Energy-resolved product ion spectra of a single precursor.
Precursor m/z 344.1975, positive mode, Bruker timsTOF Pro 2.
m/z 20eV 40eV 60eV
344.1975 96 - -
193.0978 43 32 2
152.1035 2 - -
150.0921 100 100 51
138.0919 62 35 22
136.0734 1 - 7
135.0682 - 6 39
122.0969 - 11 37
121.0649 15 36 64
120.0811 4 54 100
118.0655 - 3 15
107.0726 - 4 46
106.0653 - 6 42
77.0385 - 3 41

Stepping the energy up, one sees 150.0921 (C9H12NO+) lose its lead to 120.0811 (C8H10N+).
Adduct	[M+H]+
Formula	C19H25N3O3
Smiles	COc1ccc(CN(C)C(=O)NCc2c(C)cc(C)nc2OC)cc1
